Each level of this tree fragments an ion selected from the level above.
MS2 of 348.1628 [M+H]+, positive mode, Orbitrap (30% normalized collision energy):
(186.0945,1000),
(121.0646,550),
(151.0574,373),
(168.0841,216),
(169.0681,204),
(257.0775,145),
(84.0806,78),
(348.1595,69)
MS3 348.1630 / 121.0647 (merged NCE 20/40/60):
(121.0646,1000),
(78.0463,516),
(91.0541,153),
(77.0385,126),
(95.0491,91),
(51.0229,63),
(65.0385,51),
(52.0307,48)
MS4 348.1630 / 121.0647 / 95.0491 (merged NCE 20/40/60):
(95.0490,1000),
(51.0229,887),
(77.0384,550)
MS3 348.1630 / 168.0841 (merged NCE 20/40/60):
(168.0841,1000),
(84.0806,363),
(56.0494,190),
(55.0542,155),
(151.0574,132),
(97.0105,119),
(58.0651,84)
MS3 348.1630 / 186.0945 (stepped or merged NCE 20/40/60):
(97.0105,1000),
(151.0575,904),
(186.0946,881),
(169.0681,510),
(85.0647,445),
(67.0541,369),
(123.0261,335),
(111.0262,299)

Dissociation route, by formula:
C19H26NO3S+, minus C11H17NO2S gives C8H9O+, minus C2H2 gives C6H7O+
C19H26NO3S+, minus C10H12O3 gives C9H14NS+
C19H26NO3S+, minus C10H10O2 gives C9H16NOS+
{"formula": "C19H25NO3S", "smiles": "COc1ccc(CCC(=O)NCCC(CCO)c2cccs2)cc1"}
